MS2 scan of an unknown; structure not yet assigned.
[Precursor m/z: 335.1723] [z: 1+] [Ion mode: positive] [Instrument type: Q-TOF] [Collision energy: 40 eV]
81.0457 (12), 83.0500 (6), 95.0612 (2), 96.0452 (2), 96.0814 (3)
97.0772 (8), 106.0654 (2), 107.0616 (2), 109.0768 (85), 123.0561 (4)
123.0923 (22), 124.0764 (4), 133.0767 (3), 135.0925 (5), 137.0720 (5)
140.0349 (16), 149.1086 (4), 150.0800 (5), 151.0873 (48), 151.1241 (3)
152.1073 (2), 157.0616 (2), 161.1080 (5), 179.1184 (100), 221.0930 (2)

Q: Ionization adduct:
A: [M+H]+
Q: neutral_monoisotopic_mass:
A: 334.1641
Q: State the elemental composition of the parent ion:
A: C16H23N4O4+
Q: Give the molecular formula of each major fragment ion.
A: 179.1184 C10H15N2O+, 151.0873 C8H11N2O+, 140.0349 C6H6NO3+, 123.0923 C7H11N2+, 109.0768 C6H9N2+, 97.0772 C5H9N2+, 83.0500 C5H7O+, 81.0457 C4H5N2+
Q: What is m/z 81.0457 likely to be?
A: C4H5N2+
Q: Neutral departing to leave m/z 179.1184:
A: C6H8N2O3
Q: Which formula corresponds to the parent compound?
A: C16H22N4O4
Q: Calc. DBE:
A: 8
Q: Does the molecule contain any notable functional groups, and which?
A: amide; methoxy; pyrazole
Q: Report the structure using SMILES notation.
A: CCn1cc(C2OCCCC2NC(=O)c2cc(COC)on2)cn1
